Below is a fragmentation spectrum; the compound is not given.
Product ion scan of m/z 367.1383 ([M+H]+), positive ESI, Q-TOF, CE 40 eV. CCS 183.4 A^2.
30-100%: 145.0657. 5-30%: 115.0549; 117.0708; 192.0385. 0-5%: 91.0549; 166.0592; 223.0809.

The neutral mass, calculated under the [M+H]+ assumption, is 367.1383 - 1.0073 = 366.1310 Da.
102 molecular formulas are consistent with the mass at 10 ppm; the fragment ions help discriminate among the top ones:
C10H17F3N10S -0.1 ppm, 100%
C12H15FN10O3 -0.7 ppm, 100%
C17H17F3N4O2 +1.8 ppm, 100%
C15H14N10O2 +2.5 ppm, 100%
Explained-intensity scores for C17H17F3N4O2 and C15H14N10O2 are indistinguishable; the molecular formula is C17H17F3N4O2 (+1.8 ppm, RDBE 10).
Interpreting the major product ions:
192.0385 C6H5F3N3O+, loss of C11H13NO
166.0592 C5H7F3N3+, loss of C12H11NO2
Our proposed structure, CC(c1cc2ccccc2o1)N(C)C(=O)Nc1cnn(CC(F)(F)F)c1, matches the formula C17H17F3N4O2.
